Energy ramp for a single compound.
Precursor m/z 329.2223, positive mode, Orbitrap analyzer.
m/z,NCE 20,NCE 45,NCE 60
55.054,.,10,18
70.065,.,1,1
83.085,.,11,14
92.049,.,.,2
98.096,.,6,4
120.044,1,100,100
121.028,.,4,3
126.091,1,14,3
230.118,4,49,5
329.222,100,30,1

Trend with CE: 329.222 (C20H29N2O2+) dominant early, 120.044 (C7H6NO+) dominant late.
What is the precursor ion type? [M+H]+. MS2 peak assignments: 230.118 C14H16NO2+; 126.091 C7H12NO+; 120.044 C7H6NO+; 83.085 C6H11+; 55.054 C4H7+. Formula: C20H28N2O2. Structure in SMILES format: O=C(Nc1ccc(C(=O)N2CCCCCC2)cc1)C1CCCCC1. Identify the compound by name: N-[4-(1-azepanylcarbonyl)phenyl]cyclohexanecarboxamide.
